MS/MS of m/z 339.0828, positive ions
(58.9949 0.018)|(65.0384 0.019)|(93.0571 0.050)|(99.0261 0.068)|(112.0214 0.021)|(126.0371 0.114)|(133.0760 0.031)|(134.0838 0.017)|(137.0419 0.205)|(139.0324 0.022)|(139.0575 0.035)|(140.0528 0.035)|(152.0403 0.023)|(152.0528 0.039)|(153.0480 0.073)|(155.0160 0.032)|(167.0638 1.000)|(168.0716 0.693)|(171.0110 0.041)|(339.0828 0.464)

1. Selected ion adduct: [M+H]+
2. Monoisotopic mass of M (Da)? 338.0759
3. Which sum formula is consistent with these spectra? C15H18N2O3S2
4. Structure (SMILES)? CCc1ccc(C(C)=NNS(=O)(=O)c2ccc(OC)cc2)s1
5. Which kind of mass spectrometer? Orbitrap ID-X
6. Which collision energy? stepped or merged NCE 20/30/60
